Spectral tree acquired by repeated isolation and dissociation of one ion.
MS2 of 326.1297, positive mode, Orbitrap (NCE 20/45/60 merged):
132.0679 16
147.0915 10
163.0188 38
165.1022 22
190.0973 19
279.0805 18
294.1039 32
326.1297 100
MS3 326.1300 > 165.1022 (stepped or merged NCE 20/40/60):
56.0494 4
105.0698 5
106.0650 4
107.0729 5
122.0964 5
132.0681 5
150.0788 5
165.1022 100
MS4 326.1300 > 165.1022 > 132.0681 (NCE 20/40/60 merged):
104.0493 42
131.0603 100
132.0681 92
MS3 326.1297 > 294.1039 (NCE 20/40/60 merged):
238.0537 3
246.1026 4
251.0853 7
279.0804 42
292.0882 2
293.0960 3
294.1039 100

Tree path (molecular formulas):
C18H17FN3O2+ -(CH4O)-> C17H13FN3O+
1. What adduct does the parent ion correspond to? [M+H]+
2. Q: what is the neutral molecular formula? C18H16FN3O2
3. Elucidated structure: CCc1cc(C2CC2)nc(NC(=O)c2cc3cc(F)ccc3o2)n1
